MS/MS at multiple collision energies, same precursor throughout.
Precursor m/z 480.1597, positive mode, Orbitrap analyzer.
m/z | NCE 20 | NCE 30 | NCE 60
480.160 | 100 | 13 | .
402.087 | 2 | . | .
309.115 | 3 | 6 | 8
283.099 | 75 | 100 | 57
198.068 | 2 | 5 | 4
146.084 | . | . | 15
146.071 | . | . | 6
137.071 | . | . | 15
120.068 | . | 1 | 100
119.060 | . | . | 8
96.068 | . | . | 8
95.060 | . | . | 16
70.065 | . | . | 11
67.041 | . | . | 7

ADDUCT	[M+H]+
FRAGMENTS	283.099 C15H12FN4O+; 95.060 C5H7N2+; 70.065 C4H8N+
FORMULA	C25H23ClFN5O2
SMILES	Fc1cccc(-c2noc(-c3ccc(N4CCN(CCOc5ccc(Cl)cc5)CC4)nc3)n2)c1
